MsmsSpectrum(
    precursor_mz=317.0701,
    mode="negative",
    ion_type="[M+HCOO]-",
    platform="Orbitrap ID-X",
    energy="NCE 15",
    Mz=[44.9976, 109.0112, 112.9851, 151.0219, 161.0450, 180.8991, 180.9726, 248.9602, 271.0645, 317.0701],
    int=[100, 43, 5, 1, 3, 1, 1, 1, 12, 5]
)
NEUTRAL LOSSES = CH2O2 (formic acid from the adduct) to 271.0645
FORMULA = C12H16O5S
NAME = Phenyl beta-D-thiogalactopyranoside
SMILES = OCC1OC(Sc2ccccc2)C(O)C(O)C1O
